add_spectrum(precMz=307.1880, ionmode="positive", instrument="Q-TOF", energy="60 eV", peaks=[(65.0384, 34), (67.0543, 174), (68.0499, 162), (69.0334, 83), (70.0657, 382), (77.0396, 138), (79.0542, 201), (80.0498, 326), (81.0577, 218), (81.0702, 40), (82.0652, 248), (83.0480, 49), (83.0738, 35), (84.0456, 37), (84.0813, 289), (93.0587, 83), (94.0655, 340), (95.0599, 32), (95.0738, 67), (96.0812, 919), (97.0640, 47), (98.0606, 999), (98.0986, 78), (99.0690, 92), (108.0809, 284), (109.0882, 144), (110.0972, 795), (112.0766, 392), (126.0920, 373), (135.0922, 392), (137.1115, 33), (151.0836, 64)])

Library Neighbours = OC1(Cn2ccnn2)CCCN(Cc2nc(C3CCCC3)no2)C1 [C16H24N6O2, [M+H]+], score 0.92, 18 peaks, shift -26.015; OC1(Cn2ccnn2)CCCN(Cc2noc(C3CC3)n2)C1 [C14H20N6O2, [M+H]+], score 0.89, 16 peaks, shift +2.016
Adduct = [M+H]+
Candidate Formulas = C14H22N6O2 (+1.0 ppm), C9H23ClN10 (+3.8 ppm), C14H24F6 (+8.2 ppm); 19 CHNOPSFCl formulas within 10 ppm
Formula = C14H22N6O2
Smiles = CC(C)c1nc(CN2CCCC(O)(Cn3ccnn3)C2)no1
